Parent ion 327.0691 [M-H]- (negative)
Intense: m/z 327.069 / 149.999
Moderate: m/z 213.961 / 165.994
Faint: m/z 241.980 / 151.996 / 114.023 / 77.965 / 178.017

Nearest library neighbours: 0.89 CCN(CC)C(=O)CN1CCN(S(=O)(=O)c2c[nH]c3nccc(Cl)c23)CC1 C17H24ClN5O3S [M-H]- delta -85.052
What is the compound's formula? C13H17ClN4O2S
Can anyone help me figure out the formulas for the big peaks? 241.980 C8H5ClN3O2S-; 213.961 C7H3ClN2O2S-; 149.999 C7H3ClN2-; 114.023 C7H2N2-
Structural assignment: CN(C)CC1CN(S(=O)(=O)c2c[nH]c3ncc(Cl)cc23)C1
Instrument: Bruker timsTOF Pro 2
Collision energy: stepped 20/40/60 eV
CCS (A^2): 169.2
